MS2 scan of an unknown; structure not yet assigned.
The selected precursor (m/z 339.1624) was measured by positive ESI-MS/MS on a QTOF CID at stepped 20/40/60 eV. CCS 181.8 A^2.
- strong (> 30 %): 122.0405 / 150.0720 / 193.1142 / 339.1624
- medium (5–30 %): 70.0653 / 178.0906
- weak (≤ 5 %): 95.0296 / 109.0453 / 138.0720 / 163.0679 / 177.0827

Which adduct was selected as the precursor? [M+H]+
How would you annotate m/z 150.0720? C9H9FN+
The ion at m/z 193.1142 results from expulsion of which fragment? C8H6N2O
Which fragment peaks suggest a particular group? 109.0453 = fluorobenzyl
Formula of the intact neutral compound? C19H19FN4O
How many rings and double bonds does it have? 12
Notes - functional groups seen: tertiary amine, aniline nitrogen, benzene ring, piperazine, pyrimidine, aryl fluoride
Structure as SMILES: C1CN(Cc2nc3ccccc3c(=O)[nH]2)CCN1c1ccccc1F
